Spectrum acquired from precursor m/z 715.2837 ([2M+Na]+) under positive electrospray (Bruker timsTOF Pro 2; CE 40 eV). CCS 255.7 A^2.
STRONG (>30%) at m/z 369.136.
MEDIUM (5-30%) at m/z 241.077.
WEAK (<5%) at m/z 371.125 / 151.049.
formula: C17H22N4O2S
smiles: CC(=O)NCCNC(=O)N1CCCCC1c1nc2ccccc2s1
